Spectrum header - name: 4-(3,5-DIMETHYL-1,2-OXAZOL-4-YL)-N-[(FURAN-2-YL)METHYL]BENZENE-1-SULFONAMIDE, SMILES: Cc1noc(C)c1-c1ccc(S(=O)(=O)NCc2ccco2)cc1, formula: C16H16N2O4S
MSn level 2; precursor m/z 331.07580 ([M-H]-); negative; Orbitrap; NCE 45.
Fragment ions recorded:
[64.96968, 100] [67.01832, 23] [130.06547, 20] [171.06816, 43] [172.07596, 53] [195.01123, 22] [251.08157, 24] [252.08952, 25]
